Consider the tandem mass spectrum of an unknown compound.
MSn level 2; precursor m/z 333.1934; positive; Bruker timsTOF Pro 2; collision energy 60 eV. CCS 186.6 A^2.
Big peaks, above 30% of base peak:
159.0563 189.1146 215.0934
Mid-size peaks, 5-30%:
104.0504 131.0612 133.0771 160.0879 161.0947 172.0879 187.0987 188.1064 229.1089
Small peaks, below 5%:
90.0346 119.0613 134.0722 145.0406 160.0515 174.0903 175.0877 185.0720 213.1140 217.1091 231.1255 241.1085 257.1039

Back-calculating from [M+H]+, 333.1934 - 1.0073 yields a neutral mass of 332.1861 Da.
Entry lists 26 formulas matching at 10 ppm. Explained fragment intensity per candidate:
C17H24N4O3 +3.9 ppm, 54%
C17H24F4N2 -4.3 ppm, 51%
C11H25N8O2P +7.0 ppm, 49%
m/z 189.1146 fits C10H13N4+ from C17H24N4O3 but has no sub-formula in C17H24F4N2.
Preferred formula C17H24N4O3 -- +3.9 ppm, RDBE 8, strongest fragment support.
What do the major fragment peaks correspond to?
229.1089 C12H13N4O+, loss of C5H12O2
217.1091 C11H13N4O+, loss of C6H12O2
215.0934 C11H11N4O+, loss of C6H14O2
189.1146 C10H13N4+, loss of C7H12O3
188.1064 C12H14NO+, loss of C5H11N3O2
187.0987 C10H11N4+, loss of C7H14O3
172.0879 C10H10N3+, loss of C7H15NO3
160.0879 C9H10N3+, loss of C8H15NO3
104.0504 C7H6N+, loss of C10H19N3O3
Substructures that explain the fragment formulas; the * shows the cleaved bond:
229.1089 *CC(=O)Nc1cccc(-c2nnc(C)n2C)c1
217.1091 *C(=O)Nc1cccc(-c2nnc(C)n2C)c1
215.0934 *C(=O)Nc1cccc(-c2nnc(C)n2C)c1
189.1146 *Nc1cccc(-c2nnc(C)n2C)c1
The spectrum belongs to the C17H24N4O3 compound CCOC(CC(=O)Nc1cccc(-c2nnc(C)n2C)c1)OCC.
